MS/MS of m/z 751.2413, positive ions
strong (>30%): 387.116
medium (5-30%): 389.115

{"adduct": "[2M+Na]+", "formula": "C18H21FN2O3S", "instrument": "Bruker timsTOF Pro 2", "collision_energy": "60 eV", "ccs": "267.7"}
